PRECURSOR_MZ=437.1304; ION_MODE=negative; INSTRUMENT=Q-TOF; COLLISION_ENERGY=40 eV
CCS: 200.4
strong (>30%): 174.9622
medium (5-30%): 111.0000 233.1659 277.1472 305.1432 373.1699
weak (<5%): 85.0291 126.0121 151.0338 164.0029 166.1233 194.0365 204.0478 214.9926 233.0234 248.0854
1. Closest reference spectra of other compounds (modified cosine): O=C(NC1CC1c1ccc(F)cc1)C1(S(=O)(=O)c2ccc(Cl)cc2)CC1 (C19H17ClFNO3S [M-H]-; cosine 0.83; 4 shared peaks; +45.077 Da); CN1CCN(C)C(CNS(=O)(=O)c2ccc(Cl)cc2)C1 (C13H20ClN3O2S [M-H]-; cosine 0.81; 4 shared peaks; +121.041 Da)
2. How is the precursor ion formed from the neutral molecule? [M-H]-
3. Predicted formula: C21H27ClN2O4S
4. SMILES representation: O=C1C(NC(=O)C2(S(=O)(=O)c3ccc(Cl)cc3)CC2)CCCN1C1CCCCC1
